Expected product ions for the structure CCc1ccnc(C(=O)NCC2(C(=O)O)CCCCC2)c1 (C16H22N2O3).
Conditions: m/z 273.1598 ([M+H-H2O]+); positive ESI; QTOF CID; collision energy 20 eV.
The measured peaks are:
95.0855 (int. 13) <C7H11+>
106.0653 (int. 5) <C7H8N+>
134.0601 (int. 13) <C8H8NO+>
151.0871 (int. 100) <C8H11N2O+>
163.0874 (int. 16) <C9H11N2O+>
245.1655 (int. 37) <C15H21N2O+>
273.1609 (int. 14) <C16H21N2O2+>
